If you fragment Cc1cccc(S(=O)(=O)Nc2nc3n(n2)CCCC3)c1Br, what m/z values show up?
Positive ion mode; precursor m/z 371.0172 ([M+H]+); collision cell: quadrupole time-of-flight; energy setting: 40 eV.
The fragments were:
(110.059,7)|(137.082,10) = C6H9N4+|(138.090,100)|(226.122,12)|(228.136,4)|
(371.017,9) = C13H16BrN4O2S+
